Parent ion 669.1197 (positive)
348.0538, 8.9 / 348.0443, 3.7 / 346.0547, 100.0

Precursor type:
[2M+Na]+
State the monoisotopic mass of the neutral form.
323.0650
Formula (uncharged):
C15H17NO3S2
Which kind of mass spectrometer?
Bruker timsTOF Pro 2
CE:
20 eV
Collision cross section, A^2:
252.4
